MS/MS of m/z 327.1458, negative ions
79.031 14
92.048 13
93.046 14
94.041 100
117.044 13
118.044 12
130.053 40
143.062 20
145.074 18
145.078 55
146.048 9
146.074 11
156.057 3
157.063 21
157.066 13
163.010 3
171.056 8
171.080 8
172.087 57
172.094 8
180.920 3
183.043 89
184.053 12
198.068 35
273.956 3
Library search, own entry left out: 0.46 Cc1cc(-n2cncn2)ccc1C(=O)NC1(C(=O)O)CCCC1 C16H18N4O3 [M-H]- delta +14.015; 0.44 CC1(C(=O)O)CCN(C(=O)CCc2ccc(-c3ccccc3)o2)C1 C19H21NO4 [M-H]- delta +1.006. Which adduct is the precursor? [M-H]-. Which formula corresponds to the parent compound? C17H20N4O3. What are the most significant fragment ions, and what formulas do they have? 198.068 C11H8N3O-, 184.053 C10H6N3O-, 172.087 C10H10N3-, 171.056 C10H7N2O-, 156.057 C9H6N3-, 146.048 C8H6N2O-, 143.062 C9H7N2-, 79.031 C4H3N2-. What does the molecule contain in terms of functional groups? carboxylic acid; amide. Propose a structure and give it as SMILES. Cc1cc(C(=O)NC(CC2CC2)C(=O)O)c(C)n1-c1cnccn1. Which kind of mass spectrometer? Bruker timsTOF Pro 2. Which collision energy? 60 eV. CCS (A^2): 214.1.
